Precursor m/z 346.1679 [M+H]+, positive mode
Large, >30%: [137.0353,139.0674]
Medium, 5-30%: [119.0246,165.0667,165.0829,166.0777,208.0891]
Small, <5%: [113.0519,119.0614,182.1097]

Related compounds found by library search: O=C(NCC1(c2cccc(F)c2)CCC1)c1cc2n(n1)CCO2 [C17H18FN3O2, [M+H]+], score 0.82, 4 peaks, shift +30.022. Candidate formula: C17H20FN5O2. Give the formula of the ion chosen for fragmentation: C17H21FN5O2+. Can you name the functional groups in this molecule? urea; pyridine; piperazine; aryl fluoride. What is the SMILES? CCOc1ccc(NC(=O)N2CCN(c3ncccc3F)CC2)cn1. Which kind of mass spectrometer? Bruker timsTOF Pro 2. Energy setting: 40 eV. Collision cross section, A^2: 188.9.
